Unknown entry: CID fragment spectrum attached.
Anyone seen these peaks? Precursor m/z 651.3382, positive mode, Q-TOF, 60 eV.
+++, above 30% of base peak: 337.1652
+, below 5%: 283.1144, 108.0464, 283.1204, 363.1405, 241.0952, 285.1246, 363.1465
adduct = [2M+Na]+
neutral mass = 314.1743
precursor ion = C34H44N8NaO4+
formula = C17H22N4O2
rdbe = 9
groups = amide; piperidine
smiles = Cn1ccc(C(=O)N2CCC(c3nc(C4CCC4)no3)CC2)c1
